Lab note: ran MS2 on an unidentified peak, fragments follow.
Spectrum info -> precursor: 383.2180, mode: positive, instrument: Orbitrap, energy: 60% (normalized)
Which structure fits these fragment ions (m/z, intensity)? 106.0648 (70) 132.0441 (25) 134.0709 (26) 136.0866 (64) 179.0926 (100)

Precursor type [M+H]+; M(neutral) = 383.2180 - 1.0073 = 382.2107 Da.
29 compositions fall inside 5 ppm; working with C20H26N6O2 (-2.6 ppm; RDBE 11).
Interpretation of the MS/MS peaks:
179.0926 C8H11N4O+, loss of C12H16N2O
136.0866 C7H10N3+, loss of C13H17N3O2
134.0709 C7H8N3+, loss of C13H19N3O2
132.0441 C8H6NO+, loss of C12H21N5O
106.0648 C7H8N+, loss of C13H19N5O2
Fragments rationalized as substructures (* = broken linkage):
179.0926 *C(=O)NC1CCc2nnc(C)n2C1
136.0866 *C1CCc2nnc(C)n2C1
134.0709 *C1CCc2nnc(C)n2C1
132.0441 *Cc1cccc(NC(*)=O)c1
Confirmed: C1(NC(=O)Nc2cccc(CN3CCCCC3=O)c2)CCc2nnc(C)n2C1 (C20H26N6O2).
